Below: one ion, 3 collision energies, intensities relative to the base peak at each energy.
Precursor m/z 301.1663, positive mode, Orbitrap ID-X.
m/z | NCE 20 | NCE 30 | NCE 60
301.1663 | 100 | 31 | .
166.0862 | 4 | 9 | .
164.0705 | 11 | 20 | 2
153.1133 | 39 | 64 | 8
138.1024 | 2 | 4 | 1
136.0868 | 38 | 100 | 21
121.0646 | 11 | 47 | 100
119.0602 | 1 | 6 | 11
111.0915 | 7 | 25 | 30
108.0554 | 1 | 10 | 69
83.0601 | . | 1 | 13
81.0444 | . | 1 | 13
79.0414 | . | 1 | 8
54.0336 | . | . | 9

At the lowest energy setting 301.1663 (C16H21N4O2+) is the base peak; at the highest, 121.0646 (C8H9O+) is.
Question: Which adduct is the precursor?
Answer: [M+H]+
Question: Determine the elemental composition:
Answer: C16H20N4O2
Question: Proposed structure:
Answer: CCn1ncc(C=NNC(=O)Cc2ccc(OC)cc2)c1C
Question: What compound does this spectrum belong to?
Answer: N'-[(1-ethyl-5-methyl-1H-pyrazol-4-yl)methylene]-2-(4-methoxyphenyl)acetohydrazide
